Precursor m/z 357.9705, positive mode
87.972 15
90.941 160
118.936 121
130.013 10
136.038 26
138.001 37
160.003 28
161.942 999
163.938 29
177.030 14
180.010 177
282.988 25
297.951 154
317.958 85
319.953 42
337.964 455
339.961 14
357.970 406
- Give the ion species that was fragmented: [M+H]+
- What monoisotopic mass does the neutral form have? 356.9620
- Formula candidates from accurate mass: C9H4Cl2F3N5O3 (-3.1 ppm), C10H7ClF3N3O2S2 (+3.3 ppm), C11H13Cl2NO4S2 (-8.6 ppm); 99 CHNOPSFCl formulas within 10 ppm
- MolecularFormula: C10H7ClF3N3O2S2
- Peak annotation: 337.964 C10H7ClF2N3O2S2+; 180.010 C6H5F3NS+; 161.942 C4HClNO2S+
- Which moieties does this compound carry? amide, thiazole, trifluoromethyl, aryl chloride
- SMILES: c1(O)nsc(C(=O)NC(c2nc(C)cs2)C(F)(F)F)c1Cl
- Instrument: Bruker timsTOF Pro 2
- Energy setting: 20/40/60 eV combined
